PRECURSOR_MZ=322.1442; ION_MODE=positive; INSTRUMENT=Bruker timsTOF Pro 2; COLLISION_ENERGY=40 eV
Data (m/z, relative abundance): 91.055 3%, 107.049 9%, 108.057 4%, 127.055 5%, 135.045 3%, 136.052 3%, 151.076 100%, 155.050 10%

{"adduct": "[M+H]+", "formula": "C20H19NO3", "groups": "amide, methoxy, benzene ring", "smiles": "COc1ccc(CNC(=O)c2ccc3ccccc3c2)cc1OC"}
